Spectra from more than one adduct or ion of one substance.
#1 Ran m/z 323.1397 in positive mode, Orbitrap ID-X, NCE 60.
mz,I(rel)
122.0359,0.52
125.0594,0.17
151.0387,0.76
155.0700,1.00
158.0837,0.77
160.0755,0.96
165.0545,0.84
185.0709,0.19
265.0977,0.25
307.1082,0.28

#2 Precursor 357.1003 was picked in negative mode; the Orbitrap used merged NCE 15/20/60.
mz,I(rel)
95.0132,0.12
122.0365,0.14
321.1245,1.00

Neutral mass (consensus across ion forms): 322.1324 from 323.1397 as [M+H]+; 322.1309 from 357.1003 as [M+Cl]-
Question: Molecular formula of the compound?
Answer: C19H18N2O3
Question: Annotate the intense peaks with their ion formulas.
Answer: from the [M+H]+ precursor, 307.1082 C18H15N2O3+; 165.0545 C9H9O3+; 158.0837 C10H10N2+; 151.0387 C8H7O3+; 122.0359 C7H6O2+
Question: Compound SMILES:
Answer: COc1cc(OC)cc(C(=O)Nc2cccc3nc(C)ccc23)c1
Question: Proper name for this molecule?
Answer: 3,5-dimethoxy-N-(2-methylquinolin-5-yl)benzamide
